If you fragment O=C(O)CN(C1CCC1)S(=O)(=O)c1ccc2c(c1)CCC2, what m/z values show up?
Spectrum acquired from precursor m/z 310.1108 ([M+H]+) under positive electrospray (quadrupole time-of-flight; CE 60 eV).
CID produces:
80.050 ... 2% C5H6N+
91.055 ... 65% C7H7+
115.054 ... 100% C9H7+
117.070 ... 44% C9H9+
128.062 ... 2%
Collision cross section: 165.8
